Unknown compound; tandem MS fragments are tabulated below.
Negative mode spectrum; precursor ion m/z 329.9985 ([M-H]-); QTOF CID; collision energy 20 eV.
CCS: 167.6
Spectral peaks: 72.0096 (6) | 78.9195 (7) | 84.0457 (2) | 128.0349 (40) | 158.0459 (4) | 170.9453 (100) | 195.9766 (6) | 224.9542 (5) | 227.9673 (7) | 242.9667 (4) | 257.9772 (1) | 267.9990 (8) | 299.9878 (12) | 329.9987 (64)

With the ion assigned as [M-H]-, the free molecule has mass 329.9985 + 1.0073 = 331.0058.
The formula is C12H14BrNO5 (+0.7 ppm, RDBE 6).
Main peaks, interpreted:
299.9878 C11H11BrNO4-, loss of formaldehyde (CH2O)
267.9990 C11H11BrNO2-, loss of CH2O3
227.9673 C8H7BrNO2-, loss of C4H6O3
195.9766 C8H7BrN-, loss of C4H6O5
170.9453 C6H4BrO-, loss of C6H9NO4
128.0349 C5H6NO3-, loss of C7H7BrO2
78.9195 Br-, loss of C12H13NO5; bromide
Which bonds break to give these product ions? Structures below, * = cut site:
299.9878 *C(NC(=O)C(C)Oc1ccccc1Br)C(=O)O
267.9990 *CC(*)NC(=O)C(C)Oc1ccccc1Br
227.9673 *NC(=O)C(*)Oc1ccccc1Br
170.9453 *Oc1ccccc1Br
The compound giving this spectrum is 2-[2-(2-bromophenoxy)propanamido]-3-hydroxypropanoic acid, C12H14BrNO5, SMILES CC(Oc1ccccc1Br)C(=O)NC(CO)C(=O)O.
